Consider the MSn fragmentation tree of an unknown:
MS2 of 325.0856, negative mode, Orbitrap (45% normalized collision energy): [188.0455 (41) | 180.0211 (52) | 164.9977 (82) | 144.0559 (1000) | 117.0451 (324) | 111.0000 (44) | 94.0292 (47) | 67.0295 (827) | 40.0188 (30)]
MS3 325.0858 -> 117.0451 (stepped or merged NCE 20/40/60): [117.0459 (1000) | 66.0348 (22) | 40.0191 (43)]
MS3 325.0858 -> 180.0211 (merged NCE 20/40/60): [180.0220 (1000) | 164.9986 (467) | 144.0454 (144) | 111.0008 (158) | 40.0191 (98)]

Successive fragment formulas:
C17H14ClN4O- -(C10H9ClN2O)-> C7H5N2-
C17H14ClN4O- -(C7H12ClN)-> C10H2N3O-
{"adduct": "[M-H]-", "formula": "C17H15ClN4O", "smiles": "CC(NC(=O)c1ccc(-n2cccn2)nc1)c1ccc(Cl)cc1"}
